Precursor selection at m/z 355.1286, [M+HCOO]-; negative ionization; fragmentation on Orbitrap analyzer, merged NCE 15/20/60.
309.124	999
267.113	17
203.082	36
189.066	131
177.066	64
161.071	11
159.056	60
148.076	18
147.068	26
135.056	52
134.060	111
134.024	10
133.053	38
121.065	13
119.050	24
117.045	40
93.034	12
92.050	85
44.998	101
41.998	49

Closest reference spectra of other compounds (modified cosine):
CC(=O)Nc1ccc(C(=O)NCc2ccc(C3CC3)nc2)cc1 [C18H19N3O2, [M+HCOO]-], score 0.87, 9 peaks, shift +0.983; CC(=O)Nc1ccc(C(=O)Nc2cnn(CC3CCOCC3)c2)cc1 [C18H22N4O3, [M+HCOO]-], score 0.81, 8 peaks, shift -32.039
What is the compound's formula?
C18H18N2O3
Identify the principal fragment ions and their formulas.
189.066 C10H9N2O2-, 134.060 C8H8NO-, 92.050 C6H6N-
Do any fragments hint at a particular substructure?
41.998 = cyanate
Q: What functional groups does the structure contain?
amide; benzene ring
Canonical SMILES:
CC(=O)Nc1ccc(C(=O)NCC2COc3ccccc32)cc1
Identified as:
N-[(2,3-dihydro-1-benzofuran-3-yl)methyl]-4-acetamidobenzamide
